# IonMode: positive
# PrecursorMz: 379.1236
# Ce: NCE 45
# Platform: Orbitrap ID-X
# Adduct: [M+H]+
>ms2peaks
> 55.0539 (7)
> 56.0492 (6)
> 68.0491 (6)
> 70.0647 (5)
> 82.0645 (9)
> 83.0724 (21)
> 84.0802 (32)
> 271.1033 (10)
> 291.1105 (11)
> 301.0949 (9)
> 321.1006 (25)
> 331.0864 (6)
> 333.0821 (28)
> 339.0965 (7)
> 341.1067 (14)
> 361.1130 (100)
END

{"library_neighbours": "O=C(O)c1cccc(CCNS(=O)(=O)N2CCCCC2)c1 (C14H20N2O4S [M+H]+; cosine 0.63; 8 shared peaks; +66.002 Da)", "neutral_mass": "378.1167", "candidate_formulas": "C15H22O11 (+0.3 ppm), C17H16F6N2O (-0.9 ppm), C11H19ClN8O5 (-1.0 ppm), C16H26O6S2 (-2.0 ppm); 67 CHNOPSFCl formulas within 5 ppm", "formula": "C17H16F6N2O", "neutral_losses": "H2O (water) to 361.1130", "class": "4-quinolinemethanols", "name": "mefloquine", "smiles": "OC(c1cc(C(F)(F)F)nc2c(C(F)(F)F)cccc12)C1CCCCN1"}
